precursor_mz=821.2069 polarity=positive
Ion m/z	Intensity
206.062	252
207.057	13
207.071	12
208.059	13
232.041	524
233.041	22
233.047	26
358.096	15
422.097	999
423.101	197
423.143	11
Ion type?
[2M+Na]+
MONOISOTOPIC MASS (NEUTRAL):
399.1075
Elemental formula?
C20H21N3O2S2
What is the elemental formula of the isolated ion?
C40H42N6NaO4S4+
Molecular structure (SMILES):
Cc1ccccc1-c1cnc(NC(=O)NC(CS(C)=O)c2ccccc2)s1
MS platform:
Bruker timsTOF Pro 2
Which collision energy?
stepped 20/40/60 eV
Collision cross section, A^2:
283.9
